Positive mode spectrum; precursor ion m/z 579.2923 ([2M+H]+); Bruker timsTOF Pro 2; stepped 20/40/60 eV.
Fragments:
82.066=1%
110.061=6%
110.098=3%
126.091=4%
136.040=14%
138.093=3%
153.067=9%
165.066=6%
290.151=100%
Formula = C15H19N3O3
Smiles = CCc1noc(CC)c1CNC(=O)c1ccc(O)nc1C
